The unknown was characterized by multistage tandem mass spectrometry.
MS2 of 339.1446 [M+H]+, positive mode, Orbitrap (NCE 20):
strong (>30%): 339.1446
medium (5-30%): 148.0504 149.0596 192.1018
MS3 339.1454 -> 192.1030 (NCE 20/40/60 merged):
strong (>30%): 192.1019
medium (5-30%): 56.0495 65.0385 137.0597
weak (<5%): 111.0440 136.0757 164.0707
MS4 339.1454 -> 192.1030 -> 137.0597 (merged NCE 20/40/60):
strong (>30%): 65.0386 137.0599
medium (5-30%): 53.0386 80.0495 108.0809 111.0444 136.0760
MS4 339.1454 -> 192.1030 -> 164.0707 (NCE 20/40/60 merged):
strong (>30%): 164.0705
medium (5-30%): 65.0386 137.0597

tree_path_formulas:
C18H19N4O3+ -(C7H5N3O)-> C11H14NO2+ -(C3H5N)-> C8H9O2+
C18H19N4O3+ -(C7H5N3O)-> C11H14NO2+ -(C2H4)-> C9H10NO2+
1. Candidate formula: C18H18N4O3
2. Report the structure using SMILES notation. CCN(Cc1ccc2c(c1)OCCO2)C(=O)c1cnc2nc[nH]c2c1
